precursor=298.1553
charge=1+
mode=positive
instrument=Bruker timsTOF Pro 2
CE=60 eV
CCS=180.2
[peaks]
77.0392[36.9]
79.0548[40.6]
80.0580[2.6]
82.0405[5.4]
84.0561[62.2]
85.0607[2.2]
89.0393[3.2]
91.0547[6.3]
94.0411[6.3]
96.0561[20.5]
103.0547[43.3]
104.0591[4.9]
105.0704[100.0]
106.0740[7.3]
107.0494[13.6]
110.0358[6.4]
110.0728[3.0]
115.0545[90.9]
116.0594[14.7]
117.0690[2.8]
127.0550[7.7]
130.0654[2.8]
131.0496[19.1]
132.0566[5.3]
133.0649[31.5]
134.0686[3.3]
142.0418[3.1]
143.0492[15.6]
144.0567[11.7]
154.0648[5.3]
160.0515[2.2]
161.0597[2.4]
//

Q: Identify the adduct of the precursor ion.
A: [M+H]+
Q: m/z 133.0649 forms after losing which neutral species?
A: C8H11N3O
Q: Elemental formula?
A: C17H19N3O2
Q: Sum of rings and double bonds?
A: 10
Q: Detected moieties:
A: amide; phenol; benzene ring; pyrazole
Q: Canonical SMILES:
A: O=C(Nc1ccnn1C1CCC1)C1CC1c1cccc(O)c1
